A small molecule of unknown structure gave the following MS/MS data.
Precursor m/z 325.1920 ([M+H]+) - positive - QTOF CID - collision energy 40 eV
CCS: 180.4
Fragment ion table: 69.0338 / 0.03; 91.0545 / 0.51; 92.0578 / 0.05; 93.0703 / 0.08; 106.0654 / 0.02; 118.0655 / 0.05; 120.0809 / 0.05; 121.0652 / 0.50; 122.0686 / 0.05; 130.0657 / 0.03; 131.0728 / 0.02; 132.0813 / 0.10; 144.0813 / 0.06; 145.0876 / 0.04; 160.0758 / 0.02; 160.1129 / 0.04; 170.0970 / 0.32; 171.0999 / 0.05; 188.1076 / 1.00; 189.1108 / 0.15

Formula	C20H24N2O2
Smiles	COc1ccccc1CNC(C)c1cccc(N2CCCC2=O)c1
